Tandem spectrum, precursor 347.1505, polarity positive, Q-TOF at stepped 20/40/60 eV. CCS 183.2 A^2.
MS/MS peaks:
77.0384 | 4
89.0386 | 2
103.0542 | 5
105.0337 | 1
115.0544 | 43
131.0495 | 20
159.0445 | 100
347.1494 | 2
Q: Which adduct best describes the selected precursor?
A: [M+H]+
Q: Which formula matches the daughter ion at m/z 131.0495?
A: C9H7O+
Q: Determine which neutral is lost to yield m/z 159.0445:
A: C10H12N4
Q: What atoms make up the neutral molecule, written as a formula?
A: C20H18N4O2
Q: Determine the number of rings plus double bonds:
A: 14
Q: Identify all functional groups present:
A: amide, nitrile, benzene ring, pyridine, piperazine
Q: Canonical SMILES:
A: N#Cc1ccnc(N2CCN(C(=O)C3=Cc4ccccc4OC3)CC2)c1
Q: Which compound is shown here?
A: 2-[4-(2H-chromene-3-carbonyl)piperazin-1-yl]pyridine-4-carbonitrile
